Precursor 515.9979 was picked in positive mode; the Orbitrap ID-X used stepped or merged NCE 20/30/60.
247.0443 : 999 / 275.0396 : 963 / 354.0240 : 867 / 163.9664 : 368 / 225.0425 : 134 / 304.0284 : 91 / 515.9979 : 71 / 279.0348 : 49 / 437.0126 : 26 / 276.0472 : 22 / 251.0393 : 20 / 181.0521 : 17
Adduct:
[M+H]+
Neutral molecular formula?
C20H13Cl2F2N3O5S
Assign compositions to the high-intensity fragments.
354.0240 C18H7ClF2N3O+
Structure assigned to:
Oglemilast
Translate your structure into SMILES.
CS(=O)(=O)Nc1ccc2oc3c(OC(F)F)ccc(C(=O)Nc4c(Cl)cncc4Cl)c3c2c1
